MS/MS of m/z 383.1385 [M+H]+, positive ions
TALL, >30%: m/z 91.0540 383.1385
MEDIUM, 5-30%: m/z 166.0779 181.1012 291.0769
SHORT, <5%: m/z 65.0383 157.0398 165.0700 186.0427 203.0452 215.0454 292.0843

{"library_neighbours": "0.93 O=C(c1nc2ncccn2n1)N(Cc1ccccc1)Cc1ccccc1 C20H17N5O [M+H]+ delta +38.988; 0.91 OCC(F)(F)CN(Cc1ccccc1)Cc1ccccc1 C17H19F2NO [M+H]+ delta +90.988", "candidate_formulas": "C24H18N2O3 (-1.4 ppm), C13H20F2N4O7 (+3.2 ppm), C11H22F4N4O4S (+3.8 ppm); 66 CHNOPSFCl formulas within 5 ppm", "formula": "C24H18N2O3", "diagnostic_ions": "91.0540 = benzyl/tropylium", "smiles": "N#Cc1c[nH]c2cc(OCc3ccccc3)c(OCc3ccccc3)cc2c1=O", "name": "6,7-bis(benzyloxy)-4-oxo-1,4-dihydroquinoline-3-carbonitrile", "instrument": "Orbitrap ID-X", "collision_energy": "stepped or merged NCE 20/30/60"}
